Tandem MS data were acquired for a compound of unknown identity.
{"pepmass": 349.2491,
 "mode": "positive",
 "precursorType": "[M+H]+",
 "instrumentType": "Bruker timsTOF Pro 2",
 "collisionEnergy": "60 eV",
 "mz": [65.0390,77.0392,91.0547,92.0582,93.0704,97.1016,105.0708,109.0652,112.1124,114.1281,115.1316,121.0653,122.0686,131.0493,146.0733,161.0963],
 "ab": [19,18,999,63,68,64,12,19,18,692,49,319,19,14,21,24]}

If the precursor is [M+H]+, then M = 349.2491 - 1.0073 = 348.2418 Da.
Even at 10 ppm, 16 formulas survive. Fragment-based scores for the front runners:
C20H32N2O3 +1.5 ppm, 96%
C18H29FN6 -5.6 ppm, 78%
C16H28N8O +9.2 ppm, 94%
Fragment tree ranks C20H32N2O3 first (+1.5 ppm, RDBE 6).
Assigned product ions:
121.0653 C8H9O+, loss of C12H24N2O2
114.1281 C7H16N+, loss of C13H17NO3
97.1016 C7H13+, loss of C13H20N2O3
93.0704 C7H9+, loss of C13H24N2O3
91.0547 C7H7+, loss of C13H26N2O3; benzyl/tropylium
Fragments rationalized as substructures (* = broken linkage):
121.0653 *Cc1ccccc1OC
114.1281 *N1C(C)CCCC1C
97.1016 *C(C)CCCC(*)C
93.0704 *Cc1ccccc1*
The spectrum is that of 1-(2,6-dimethylpiperidin-1-yl)-2-{[1-hydroxy-3-(2-methoxyphenyl)-2-methylpropan-2-yl]amino}ethan-1-one, C20H32N2O3, SMILES COc1ccccc1CC(C)(CO)NCC(=O)N1C(C)CCCC1C.
